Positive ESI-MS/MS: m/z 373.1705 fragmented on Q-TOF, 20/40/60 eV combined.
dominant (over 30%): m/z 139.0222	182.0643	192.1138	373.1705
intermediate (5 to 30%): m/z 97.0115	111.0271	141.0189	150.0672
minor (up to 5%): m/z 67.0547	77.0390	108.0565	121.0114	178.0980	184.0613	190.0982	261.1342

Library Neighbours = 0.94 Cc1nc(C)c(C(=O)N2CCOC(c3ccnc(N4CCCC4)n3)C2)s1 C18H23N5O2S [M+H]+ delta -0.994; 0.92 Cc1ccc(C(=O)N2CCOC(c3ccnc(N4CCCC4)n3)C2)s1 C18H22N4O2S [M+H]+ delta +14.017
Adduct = [M+H]+
Formula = C19H24N4O2S
Fragments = 192.1138 C10H14N3O+; 182.0643 C9H12NOS+; 139.0222 C7H7OS+
Smiles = CCc1ccsc1C(=O)N1CCOC(c2ccnc(N3CCCC3)n2)C1
